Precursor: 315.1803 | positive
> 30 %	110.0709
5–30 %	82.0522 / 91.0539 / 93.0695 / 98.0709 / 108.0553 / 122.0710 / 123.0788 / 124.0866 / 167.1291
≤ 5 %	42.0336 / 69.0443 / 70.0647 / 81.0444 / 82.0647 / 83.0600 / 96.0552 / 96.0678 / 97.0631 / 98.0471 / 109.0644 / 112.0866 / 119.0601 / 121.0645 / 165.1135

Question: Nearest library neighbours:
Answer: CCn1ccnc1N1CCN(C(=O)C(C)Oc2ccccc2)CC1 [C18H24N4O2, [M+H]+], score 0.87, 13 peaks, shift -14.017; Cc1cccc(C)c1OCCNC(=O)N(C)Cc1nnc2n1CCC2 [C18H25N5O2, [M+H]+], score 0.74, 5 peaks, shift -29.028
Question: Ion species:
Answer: [M+H]+
Question: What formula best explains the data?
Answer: C17H22N4O2
Question: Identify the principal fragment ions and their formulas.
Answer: 167.1291 C8H15N4+, 124.0866 C6H10N3+, 110.0709 C5H8N3+
Question: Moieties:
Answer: amide, benzene ring, piperazine, imidazole
Question: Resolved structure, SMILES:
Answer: Cc1ccc(OCC(=O)N2CCN(c3nccn3C)CC2)cc1
Question: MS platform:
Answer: Orbitrap ID-X
Question: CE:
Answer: NCE 60
